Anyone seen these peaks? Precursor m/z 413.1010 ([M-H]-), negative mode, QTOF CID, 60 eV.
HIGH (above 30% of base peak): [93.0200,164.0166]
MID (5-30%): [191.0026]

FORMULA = C16H17F3N6O2S
GROUPS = amide; piperidine; pyrrolidine; thiazole; trifluoromethyl
SMILES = O=C(Cc1csc(-c2nnc[nH]2)n1)N1CCC2CN(C(=O)C(F)(F)F)CC2C1
